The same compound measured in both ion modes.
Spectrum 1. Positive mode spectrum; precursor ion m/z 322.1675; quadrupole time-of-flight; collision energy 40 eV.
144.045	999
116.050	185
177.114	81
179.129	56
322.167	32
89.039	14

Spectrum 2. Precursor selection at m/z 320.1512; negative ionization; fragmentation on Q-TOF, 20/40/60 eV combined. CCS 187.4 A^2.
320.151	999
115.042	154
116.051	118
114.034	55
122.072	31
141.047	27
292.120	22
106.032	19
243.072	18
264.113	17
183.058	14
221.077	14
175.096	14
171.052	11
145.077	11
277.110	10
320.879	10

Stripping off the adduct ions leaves 321.1602 from 322.1675 as [M+H]+, 321.1585 from 320.1512 as [M-H]-.
Q: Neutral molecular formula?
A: C18H19N5O
Q: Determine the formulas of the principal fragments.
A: from the [M+H]+ precursor, 179.129 C9H15N4+, 177.114 C9H13N4+, 144.045 C9H6NO+, 116.050 C8H6N+
Q: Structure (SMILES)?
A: CCNc1cc2c(nn1)CCN(C(=O)c1ccc3cc[nH]c3c1)C2
